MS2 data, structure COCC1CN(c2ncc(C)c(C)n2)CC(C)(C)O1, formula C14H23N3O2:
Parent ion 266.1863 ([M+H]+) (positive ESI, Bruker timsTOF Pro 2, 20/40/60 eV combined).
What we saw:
80.050:6 C5H6N+, 94.066:3 C6H8N+, 107.061:12 C6H7N2+, 109.076:2 C6H9N2+, 124.087:8 C6H10N3+, 136.087:37 C7H10N3+, 148.088:5 C8H10N3+, 150.103:5 C8H12N3+, 160.089:3 C9H10N3+, 162.103:27 C9H12N3+, 174.103:8 C10H12N3+, 178.134:4 C10H16N3+, 188.119:3 C11H14N3+, 190.134:15 C11H16N3+, 192.150:6 C11H18N3+, 194.129:11 C10H16N3O+, 216.150:4 C13H18N3+, 234.160:5 C13H20N3O+, 248.176:6 C14H22N3O+, 266.187:100 C14H24N3O2+
CCS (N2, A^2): 162.7
